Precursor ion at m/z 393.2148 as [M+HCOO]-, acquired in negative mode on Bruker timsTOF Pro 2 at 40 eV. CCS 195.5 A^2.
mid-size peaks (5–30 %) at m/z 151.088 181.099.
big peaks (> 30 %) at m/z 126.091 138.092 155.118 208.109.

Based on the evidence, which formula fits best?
C18H28N4O3
Fragmentation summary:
208.109 C10H14N3O2-, 155.118 C8H15N2O-, 151.088 C8H11N2O-, 138.092 C8H12NO-, 126.091 C7H12NO-
SMILES:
COc1c(C)cnc(CNC(=O)NCCC(=O)NC2CCCC2)c1C
